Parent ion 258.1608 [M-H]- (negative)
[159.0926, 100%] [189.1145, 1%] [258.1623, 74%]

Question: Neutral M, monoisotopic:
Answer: 259.1685
Question: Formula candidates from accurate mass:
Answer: C15H21N3O (-1.5 ppm), C10H21F4N3 (+3.5 ppm), C8H18FN9 (+4.5 ppm), C12H22FN3O2 (-5.9 ppm), C14H26ClNO (-8.5 ppm); 6 CHNOPSFCl formulas within 10 ppm
Question: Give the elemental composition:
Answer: C15H21N3O
Question: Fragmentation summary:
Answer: 159.0926 C10H11N2-
Question: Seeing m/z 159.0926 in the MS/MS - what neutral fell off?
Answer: C5H9NO
Question: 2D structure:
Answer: Cc1cc2c(cc1C)ncn2CC(=O)NC(C)(C)C
Question: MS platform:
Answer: Bruker timsTOF Pro 2
Question: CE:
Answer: 20 eV
Question: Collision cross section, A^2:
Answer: 168.5
